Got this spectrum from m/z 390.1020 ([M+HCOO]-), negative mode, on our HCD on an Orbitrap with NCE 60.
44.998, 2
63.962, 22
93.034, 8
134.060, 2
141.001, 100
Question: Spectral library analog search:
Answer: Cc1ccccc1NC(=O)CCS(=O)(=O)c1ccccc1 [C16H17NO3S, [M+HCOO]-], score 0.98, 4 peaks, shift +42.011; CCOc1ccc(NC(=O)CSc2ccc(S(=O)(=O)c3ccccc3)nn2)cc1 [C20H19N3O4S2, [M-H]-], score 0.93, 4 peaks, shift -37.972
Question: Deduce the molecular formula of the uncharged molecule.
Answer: C18H19NO4S
Question: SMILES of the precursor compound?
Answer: CC(=O)c1cccc(NC(=O)CCCS(=O)(=O)c2ccccc2)c1
